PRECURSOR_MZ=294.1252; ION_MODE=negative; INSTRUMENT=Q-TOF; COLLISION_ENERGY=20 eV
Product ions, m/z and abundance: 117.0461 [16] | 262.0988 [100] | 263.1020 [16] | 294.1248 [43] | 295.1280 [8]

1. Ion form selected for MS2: [M-H]-
2. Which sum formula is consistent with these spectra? C17H17N3O2
3. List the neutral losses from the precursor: CH4O (methanol) to 262.0988
4. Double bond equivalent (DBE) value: 11
5. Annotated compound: N-[2-(2-methoxyethyl)phenyl]imidazo[1,2-a]pyridine-6-carboxamide
6. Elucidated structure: COCCc1ccccc1NC(=O)c1ccc2nccn2c1
